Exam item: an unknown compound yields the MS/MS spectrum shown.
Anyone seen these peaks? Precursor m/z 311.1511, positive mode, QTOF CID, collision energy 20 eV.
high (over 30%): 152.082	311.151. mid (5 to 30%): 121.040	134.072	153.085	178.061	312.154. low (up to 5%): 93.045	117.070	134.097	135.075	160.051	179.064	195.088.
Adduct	[M+H]+
Fragments	195.088 C8H11N4O2+; 178.061 C8H8N3O2+; 152.082 C7H10N3O+; 134.072 C7H8N3+; 121.040 C6H5N2O+; 117.070 C9H9+; 93.045 C5H5N2+
Formula	C17H18N4O2
Smiles	CNC(=O)c1cccc(NC(=O)NC2Cc3ccccc3C2)n1
